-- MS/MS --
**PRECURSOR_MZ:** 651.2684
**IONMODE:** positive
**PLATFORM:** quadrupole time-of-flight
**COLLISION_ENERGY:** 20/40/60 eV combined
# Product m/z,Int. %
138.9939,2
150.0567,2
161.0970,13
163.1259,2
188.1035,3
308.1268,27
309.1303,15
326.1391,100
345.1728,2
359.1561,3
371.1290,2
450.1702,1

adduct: [2M+H]+
formula: C19H19NO4
smiles: COc1cc(NC(=O)C2CC2c2cccc(C)c2)ccc1C(=O)O
